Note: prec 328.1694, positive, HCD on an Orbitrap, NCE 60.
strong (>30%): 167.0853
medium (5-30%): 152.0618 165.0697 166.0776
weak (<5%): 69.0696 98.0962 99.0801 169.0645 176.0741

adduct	[M+H]+
formula	C23H21NO
groups	amide, benzene ring
smiles	O=C(NC(c1ccccc1)c1ccccc1)C1CC1c1ccccc1
